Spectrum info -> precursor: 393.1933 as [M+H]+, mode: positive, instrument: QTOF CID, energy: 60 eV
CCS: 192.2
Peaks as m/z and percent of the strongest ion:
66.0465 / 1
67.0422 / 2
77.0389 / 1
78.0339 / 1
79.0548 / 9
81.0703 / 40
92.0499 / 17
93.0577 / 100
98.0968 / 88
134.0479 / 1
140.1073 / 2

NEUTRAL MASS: 392.1848
PRECURSOR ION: C22H25N4O3+
FRAGMENTS: 98.0968 C6H12N+; 93.0577 C6H7N+; 92.0499 C6H6N+; 81.0703 C6H9+; 79.0548 C6H7+
FORMULA: C22H24N4O3
RDBE: 13
GROUPS: amide, benzene ring, pyridine
SMILES: CC(=O)NC(c1nc(-c2ccc(OCc3cccnc3)cc2)no1)C1CCCC1
